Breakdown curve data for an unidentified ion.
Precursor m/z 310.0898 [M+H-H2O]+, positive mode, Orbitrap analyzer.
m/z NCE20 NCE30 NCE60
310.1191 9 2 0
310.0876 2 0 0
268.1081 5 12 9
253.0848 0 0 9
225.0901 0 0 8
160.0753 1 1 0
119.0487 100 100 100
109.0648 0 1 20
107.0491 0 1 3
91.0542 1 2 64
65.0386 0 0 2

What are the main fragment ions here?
119.0487 C8H7O+; 91.0542 C7H7+
Top-ranked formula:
C18H17NO3S
What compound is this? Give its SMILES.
Cc1ccccc1C(=O)NCC(O)c1ccc(-c2ccsc2)o1
